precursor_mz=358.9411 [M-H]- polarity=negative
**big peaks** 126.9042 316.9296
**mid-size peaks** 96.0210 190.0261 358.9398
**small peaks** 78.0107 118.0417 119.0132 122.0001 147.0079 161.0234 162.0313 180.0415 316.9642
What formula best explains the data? C12H9IO5
In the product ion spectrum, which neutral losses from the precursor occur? C2H2O (ketene) to 316.9296
Inferred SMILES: CC(=O)Oc1cc(O)c(I)c2oc(C)cc(=O)c12
Which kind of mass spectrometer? Orbitrap ID-X, MSn scans merged into one pseudo-MS2
CE: merged NCE 20/30/40/60
